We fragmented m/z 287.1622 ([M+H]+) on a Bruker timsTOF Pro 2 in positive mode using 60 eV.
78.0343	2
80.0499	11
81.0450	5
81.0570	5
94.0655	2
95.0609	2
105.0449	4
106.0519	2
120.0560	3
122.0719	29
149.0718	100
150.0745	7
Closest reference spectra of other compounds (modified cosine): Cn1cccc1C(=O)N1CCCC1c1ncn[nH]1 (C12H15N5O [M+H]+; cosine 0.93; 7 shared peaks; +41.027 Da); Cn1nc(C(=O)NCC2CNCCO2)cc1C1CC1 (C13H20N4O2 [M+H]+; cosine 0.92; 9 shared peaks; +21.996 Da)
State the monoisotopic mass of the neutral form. 286.1542
So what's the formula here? C14H18N6O
Fragment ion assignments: 149.0718 C8H9N2O+; 122.0719 C6H8N3+; 80.0499 C5H6N+
Which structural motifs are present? amide, pyrazole
Annotated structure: Cn1nc(C(=O)NC2CCCn3ncnc32)cc1C1CC1
